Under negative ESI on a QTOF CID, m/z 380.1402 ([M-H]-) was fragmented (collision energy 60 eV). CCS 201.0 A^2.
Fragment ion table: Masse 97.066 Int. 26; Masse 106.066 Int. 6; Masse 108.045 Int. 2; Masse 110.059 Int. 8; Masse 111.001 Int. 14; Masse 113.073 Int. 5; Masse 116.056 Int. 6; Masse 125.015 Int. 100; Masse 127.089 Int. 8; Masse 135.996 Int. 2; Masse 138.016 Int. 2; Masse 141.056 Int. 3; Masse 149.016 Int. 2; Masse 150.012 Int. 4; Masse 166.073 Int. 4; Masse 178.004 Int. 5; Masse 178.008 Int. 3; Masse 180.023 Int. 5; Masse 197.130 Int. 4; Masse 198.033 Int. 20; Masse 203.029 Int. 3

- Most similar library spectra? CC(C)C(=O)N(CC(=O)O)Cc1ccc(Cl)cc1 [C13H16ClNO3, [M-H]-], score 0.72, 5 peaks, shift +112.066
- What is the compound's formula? C18H24ClN3O4
- Which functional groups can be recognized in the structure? carboxylic acid, amide, urea, benzene ring, piperidine, aryl chloride
- Candidate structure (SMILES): CN(C)C(=O)N1CCC(C(=O)N(CC(=O)O)Cc2ccc(Cl)cc2)CC1
